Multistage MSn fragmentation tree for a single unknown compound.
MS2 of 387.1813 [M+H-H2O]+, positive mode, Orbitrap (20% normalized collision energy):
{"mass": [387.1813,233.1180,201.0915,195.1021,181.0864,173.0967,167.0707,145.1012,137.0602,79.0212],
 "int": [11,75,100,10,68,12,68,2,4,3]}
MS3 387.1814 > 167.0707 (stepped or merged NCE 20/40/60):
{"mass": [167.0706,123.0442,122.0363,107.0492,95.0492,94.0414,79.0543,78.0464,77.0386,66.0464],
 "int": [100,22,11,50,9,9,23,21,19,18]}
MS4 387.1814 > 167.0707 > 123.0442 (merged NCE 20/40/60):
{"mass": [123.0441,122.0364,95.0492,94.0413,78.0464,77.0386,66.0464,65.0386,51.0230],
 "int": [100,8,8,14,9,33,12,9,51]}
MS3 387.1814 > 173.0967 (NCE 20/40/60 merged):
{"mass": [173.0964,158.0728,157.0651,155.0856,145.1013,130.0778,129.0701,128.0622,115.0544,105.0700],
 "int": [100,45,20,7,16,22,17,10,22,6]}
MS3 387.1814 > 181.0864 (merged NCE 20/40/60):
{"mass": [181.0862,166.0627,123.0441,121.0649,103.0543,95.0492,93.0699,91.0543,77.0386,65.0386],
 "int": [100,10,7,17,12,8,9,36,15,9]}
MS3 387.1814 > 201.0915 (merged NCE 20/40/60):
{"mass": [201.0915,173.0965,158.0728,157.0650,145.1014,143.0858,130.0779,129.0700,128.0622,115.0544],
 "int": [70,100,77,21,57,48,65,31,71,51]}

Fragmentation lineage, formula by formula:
C22H27O6+ -(C13H16O3)-> C9H11O3+ -(C2H4O)-> C7H7O2+
C22H27O6+ -(C10H14O5)-> C12H13O+
C22H27O6+ -(C12H14O3)-> C10H13O3+
C22H27O6+ -(C9H14O4)-> C13H13O2+
Formula: C22H28O7
Name: Fragransin B2
Smiles: COc1cc(C2OC(c3cc(OC)c(O)c(OC)c3)C(C)C2C)cc(OC)c1O
Reported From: Licaria aurea
